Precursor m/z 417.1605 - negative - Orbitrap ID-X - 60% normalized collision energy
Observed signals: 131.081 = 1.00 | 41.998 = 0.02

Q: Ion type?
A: [M-H]-
Q: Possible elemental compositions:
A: C18H20F2N8O2 (+0.1 ppm), C20H26N4O4S (+0.7 ppm), C28H22N2O2 (-0.8 ppm); 80 CHNOPSFCl formulas within 5 ppm
Q: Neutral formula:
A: C20H26N4O4S
Q: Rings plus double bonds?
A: 10
Q: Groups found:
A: carboxylic acid, amide, urea, benzene ring, thiazole
Q: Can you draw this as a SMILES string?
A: C(=O)(O)C(CCCNC(N)=O)NC(=O)Cc1csc(-c2ccc(C(C)C)cc2)n1
